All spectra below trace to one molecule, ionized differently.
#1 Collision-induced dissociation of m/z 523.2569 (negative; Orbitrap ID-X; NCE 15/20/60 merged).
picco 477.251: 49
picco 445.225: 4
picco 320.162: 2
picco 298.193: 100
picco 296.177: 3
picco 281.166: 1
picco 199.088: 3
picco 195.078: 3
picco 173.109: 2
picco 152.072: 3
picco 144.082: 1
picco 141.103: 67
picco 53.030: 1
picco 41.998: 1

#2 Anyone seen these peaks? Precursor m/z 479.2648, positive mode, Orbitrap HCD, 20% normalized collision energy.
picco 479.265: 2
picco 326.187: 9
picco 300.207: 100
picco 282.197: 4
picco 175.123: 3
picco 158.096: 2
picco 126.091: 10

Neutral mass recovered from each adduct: 478.2587 from 523.2569 as [M+HCOO]-, 478.2575 from 479.2648 as [M+H]+.
State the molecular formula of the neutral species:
C27H34N4O4
Label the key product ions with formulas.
from the [M+H]+ precursor, 326.187 C19H24N3O2+; 300.207 C18H26N3O+; 282.197 C18H24N3+; 126.091 C7H12NO+
SMILES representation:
O=C(c1[nH]c(C)c(C(=O)OC)c1C)N1CCC(CC(=O)NCCc2c[nH]c3ccc(C)cc23)CC1
